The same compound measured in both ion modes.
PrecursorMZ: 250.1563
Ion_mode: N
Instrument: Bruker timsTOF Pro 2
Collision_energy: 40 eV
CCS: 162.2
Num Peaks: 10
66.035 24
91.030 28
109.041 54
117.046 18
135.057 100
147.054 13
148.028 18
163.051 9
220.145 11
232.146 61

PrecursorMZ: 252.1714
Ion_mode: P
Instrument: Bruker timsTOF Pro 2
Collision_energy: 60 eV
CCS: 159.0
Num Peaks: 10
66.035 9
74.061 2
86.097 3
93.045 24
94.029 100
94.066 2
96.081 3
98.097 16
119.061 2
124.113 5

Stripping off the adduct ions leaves 251.1636 from 250.1563 as [M-H]-, 251.1641 from 252.1714 as [M+H]+.
- Formula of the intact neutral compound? C13H21N3O2
- Assigned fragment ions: from the [M-H]- precursor, 232.146 C13H18N3O-; 135.057 C7H7N2O-; 109.041 C5H5N2O-; 91.030 C5H3N2-; 66.035 C4H4N-
- Structure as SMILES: O=C(NC(CO)CN1CCCCC1)c1ccc[nH]1
